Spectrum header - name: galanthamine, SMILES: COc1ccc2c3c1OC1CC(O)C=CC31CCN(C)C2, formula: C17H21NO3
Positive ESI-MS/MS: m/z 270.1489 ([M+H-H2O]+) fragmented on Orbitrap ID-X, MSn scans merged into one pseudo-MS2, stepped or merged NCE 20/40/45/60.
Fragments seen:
(270.149 100) (C17H20NO2+)
(181.101 21) (C14H13+)
(209.096 20) (C15H13O+)
(254.118 17) (C16H16NO2+)
(189.070 16)
(165.070 15) (C13H9+)
(255.125 14) (C16H17NO2+)
(166.078 8) (C13H10+)
